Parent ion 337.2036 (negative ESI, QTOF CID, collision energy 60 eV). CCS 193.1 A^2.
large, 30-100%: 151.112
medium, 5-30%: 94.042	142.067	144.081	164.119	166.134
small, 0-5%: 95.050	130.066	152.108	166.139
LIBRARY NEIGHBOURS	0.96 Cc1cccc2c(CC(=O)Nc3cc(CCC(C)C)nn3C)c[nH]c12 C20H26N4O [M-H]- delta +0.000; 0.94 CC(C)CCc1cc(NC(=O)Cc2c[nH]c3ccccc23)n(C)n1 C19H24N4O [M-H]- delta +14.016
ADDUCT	[M-H]-
NEUTRAL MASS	338.2107
CANDIDATE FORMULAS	C20H26N4O (+0.6 ppm), C15H26F4N4 (+4.5 ppm), C14H31ClN4O3 (+7.1 ppm), C16H32ClFN2O2 (-8.2 ppm), C20H31FOS (+8.6 ppm); 25 CHNOPSFCl formulas within 10 ppm
FORMULA	C20H26N4O
SMILES	Cc1ccc2c(CC(=O)Nc3cc(CCC(C)C)nn3C)c[nH]c2c1
